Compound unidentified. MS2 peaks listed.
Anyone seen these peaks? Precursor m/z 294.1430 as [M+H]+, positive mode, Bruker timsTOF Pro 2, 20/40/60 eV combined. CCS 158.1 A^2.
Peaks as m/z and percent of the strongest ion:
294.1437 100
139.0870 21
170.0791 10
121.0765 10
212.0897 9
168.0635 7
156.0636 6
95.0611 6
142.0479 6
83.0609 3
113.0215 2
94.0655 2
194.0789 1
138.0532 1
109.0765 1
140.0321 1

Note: [M+H]+ assumed; M = 294.1430 - 1.0073 = 293.1357 Da.
Mass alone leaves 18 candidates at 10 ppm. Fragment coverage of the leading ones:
C12H18F3N3O2 +2.1 ppm, 100%
C10H15N9O2 +2.9 ppm, 100%
C10H23N5OS2 +4.5 ppm, 89%
C15H17F2N3O +6.0 ppm, 99%
Tied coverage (C12H18F3N3O2 / C10H15N9O2). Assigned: C12H18F3N3O2 | +2.1 ppm | RDBE 4
Assigned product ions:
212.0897 C8H13F3NO2+, loss of C4H6N2
170.0791 C6H11F3NO+, loss of C6H8N2O
168.0635 C6H9F3NO+, loss of C6H10N2O
156.0636 C5H9F3NO+, loss of C7H10N2O
142.0479 C4H7F3NO+, loss of C8H12N2O
139.0870 C7H11N2O+, loss of C5H8F3NO
121.0765 C7H9N2+, loss of C5H10F3NO2
Fragments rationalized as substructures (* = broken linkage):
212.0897 *CC1CN(CC(O)C(F)(F)F)CCO1
170.0791 *CCN(C*)CC(O)C(F)(F)F
168.0635 *CCN(C*)CC(O)C(F)(F)F
121.0765 *CC(*)Cn1cc(C)cn1
Output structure Cc1cnn(CC2CN(CC(O)C(F)(F)F)CCO2)c1, formula C12H18F3N3O2.
